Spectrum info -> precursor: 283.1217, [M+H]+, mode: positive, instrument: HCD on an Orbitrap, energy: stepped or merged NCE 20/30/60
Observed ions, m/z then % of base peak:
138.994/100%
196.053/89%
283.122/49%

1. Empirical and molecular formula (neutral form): C14H19ClN2O2
2. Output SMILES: c1(Cl)ccc(C(=O)NCCCN2CCOCC2)cc1
3. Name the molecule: Eprobemide
